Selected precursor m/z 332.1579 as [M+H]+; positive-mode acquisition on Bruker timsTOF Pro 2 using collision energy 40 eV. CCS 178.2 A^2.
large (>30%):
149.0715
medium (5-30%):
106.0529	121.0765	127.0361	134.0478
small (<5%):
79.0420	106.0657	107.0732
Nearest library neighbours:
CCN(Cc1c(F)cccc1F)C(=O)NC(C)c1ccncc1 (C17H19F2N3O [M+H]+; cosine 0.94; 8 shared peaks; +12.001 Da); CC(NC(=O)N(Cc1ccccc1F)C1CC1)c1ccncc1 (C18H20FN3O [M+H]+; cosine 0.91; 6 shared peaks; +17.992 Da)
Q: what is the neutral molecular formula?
C18H19F2N3O
Fragment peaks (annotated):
149.0715 C8H9N2O+; 134.0478 C7H6N2O+; 127.0361 C7H5F2+; 121.0765 C7H9N2+; 106.0529 C6H6N2+
SMILES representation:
CC(NC(=O)N(Cc1ccc(F)cc1F)C1CC1)c1ccncc1
